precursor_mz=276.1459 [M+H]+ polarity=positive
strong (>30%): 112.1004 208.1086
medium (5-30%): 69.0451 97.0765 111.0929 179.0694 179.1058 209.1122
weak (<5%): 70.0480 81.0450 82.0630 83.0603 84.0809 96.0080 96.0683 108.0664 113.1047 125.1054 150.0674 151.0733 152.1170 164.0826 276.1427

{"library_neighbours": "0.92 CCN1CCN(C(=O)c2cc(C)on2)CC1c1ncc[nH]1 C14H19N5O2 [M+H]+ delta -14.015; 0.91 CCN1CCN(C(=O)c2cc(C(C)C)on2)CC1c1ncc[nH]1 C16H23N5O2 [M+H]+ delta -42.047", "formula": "C13H17N5O2", "rdbe": "8", "smiles": "CCN1CCN(C(=O)c2ccon2)CC1c1ncc[nH]1", "instrument": "Bruker timsTOF Pro 2", "collision_energy": "20/40/60 eV combined", "ccs": "157.7"}
